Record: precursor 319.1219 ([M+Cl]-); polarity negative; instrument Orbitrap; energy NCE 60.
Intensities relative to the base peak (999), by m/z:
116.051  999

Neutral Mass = 284.1525
Formula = C17H20N2O2
